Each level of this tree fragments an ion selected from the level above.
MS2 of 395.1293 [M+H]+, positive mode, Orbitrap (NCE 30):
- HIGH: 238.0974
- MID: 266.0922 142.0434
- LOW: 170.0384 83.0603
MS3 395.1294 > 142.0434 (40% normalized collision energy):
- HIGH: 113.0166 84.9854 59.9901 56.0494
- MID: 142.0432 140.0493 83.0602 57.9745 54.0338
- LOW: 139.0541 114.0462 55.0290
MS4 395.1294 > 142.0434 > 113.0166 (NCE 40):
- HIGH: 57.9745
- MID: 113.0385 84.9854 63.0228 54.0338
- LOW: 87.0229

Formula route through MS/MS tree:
C19H19N6O2S+ -(C14H11N3O2)-> C5H8N3S+ -(CH3N)-> C4H5N2S+
{"formula": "C19H18N6O2S", "smiles": "CCc1nnc(NC(=O)COc2ccc(C)cc2-n2nc3ccccc3n2)s1"}
